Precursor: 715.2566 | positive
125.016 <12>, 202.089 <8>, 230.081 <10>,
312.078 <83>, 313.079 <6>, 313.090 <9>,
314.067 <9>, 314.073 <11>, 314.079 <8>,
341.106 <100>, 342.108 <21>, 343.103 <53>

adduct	[2M+H]+
neutral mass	357.1244
formula	C19H20ClN3O2
fragments	341.106 C19H18ClN2O2+; 125.016 C7H6Cl+
diagnostic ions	125.016 = chlorobenzyl
smiles	NCc1cccc(NC(=O)C2CC(=O)N(Cc3ccccc3Cl)C2)c1
instrument	Bruker timsTOF Pro 2
collision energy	60 eV
ccs	254.0
